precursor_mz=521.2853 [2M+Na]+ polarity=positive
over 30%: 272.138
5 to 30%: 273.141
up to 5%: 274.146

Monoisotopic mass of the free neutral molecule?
249.1477
Molecular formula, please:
C13H19N3O2
Instrument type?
Bruker timsTOF Pro 2
CE:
20 eV
Collision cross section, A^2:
222.8
